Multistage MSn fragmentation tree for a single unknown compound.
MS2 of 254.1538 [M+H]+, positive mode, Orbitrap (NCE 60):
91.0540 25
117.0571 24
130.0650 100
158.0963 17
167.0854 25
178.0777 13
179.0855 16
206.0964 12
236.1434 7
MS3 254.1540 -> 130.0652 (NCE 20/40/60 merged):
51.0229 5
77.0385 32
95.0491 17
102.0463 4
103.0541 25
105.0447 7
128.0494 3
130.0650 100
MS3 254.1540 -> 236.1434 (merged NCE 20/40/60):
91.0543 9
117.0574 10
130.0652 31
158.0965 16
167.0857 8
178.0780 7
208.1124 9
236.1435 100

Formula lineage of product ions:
C17H20NO+ -(C8H12O)-> C9H8N+
C17H20NO+ -(H2O)-> C17H18N+
{"formula": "C17H19NO", "smiles": "OC(c1ccccc1)(c1ccccc1)C1CCCN1"}
